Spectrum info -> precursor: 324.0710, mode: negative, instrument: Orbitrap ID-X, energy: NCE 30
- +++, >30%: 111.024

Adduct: [M-H]-
Candidate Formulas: C18H13ClFN3 (+0.2 ppm), C15H16FNO4S (-0.4 ppm), C8H16FN7O2S2 (-2.5 ppm), C9H19Cl2F2N3O3 (+3.5 ppm), C8H19ClF2N3O4P (+4.0 ppm); 34 CHNOPSFCl formulas within 5 ppm
Formula: C15H16FNO4S
Groups: methoxy; aniline nitrogen; sulfonamide; benzene ring; aryl fluoride
Smiles: c1(F)ccc(OCCS(=O)(=O)Nc2ccccc2OC)cc1
